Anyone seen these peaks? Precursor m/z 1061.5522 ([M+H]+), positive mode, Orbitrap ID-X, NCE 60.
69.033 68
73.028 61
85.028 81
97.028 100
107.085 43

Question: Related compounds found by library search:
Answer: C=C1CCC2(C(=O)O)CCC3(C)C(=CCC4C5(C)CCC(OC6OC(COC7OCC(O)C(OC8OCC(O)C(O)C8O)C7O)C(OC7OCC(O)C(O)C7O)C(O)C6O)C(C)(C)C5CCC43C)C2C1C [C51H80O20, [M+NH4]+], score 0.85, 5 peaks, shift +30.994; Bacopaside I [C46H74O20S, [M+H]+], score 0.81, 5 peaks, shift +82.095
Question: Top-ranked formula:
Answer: C52H84O22
Question: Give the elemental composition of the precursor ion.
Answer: C52H85O22+
Question: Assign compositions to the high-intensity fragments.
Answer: 97.028 C5H5O2+, 85.028 C4H5O2+, 73.028 C3H5O2+, 69.033 C4H5O+
Question: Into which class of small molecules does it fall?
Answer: Lipids and lipid-like molecules > Prenol lipids
Question: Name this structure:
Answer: Ardisiacrispin A
Question: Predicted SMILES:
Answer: C1(O)C(OC2OC(CO)C(O)C(O)C2OC2OCC(O)C(O)C2O)COC(OC2CCC3(C)C(CCC4(C)C3CCC35OCC6(CCC(C)(C=O)CC63)C(O)CC45C)C2(C)C)C1OC1OC(CO)C(O)C(O)C1O
Question: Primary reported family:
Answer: Primulaceae
